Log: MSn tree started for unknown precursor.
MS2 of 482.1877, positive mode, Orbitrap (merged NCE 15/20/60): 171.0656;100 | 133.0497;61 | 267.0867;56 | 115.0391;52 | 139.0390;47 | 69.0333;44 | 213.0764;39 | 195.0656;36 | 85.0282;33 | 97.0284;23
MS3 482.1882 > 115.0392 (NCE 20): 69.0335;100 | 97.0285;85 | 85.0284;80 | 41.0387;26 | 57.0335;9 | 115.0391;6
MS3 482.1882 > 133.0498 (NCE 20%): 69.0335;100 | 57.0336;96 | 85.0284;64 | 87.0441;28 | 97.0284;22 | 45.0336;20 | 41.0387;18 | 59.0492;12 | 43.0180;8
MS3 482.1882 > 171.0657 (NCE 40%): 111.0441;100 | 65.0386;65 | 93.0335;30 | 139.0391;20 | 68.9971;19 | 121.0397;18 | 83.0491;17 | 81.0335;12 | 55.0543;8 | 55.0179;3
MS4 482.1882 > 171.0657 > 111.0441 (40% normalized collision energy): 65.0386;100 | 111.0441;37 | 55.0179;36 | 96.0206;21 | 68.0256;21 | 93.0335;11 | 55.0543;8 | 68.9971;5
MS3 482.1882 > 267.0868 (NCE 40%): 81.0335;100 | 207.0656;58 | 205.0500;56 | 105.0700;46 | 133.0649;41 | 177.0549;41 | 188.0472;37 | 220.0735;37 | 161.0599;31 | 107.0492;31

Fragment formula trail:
C19H32NO13+ -(C14H25NO10)-> C5H7O3+
C19H32NO13+ -(C14H23NO9)-> C5H9O4+
C19H32NO13+ -(C11H21NO9)-> C8H11O4+ -(C2H4O2)-> C6H7O2+
C19H32NO13+ -(C6H17NO7)-> C13H15O6+
Q: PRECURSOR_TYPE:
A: [M+NH4]+
Q: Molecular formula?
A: C19H28O13
Q: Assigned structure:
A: C(O)C1(O)COC(OCC2OC(Oc3cc(OC)c(O)c(OC)c3)C(O)C(O)C2O)C1O
